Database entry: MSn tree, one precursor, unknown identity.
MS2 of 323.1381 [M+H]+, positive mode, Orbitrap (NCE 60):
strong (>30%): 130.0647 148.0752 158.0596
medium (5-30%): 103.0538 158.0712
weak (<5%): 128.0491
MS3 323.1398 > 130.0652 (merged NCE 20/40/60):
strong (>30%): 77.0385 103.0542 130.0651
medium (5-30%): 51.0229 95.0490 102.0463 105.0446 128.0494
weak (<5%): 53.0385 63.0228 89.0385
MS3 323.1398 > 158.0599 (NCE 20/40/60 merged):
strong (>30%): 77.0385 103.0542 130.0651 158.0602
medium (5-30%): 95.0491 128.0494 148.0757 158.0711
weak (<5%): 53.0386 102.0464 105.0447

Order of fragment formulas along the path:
C19H19N2O3+ -(C10H11NO3)-> C9H8N+
C19H19N2O3+ -(C9H11NO2)-> C10H8NO+
Based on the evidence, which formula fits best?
C19H18N2O3
Write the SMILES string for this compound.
Cn1ccc2cc(C(=O)NC(Cc3ccccc3)C(=O)O)ccc21
Q: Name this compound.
EiM08-36796
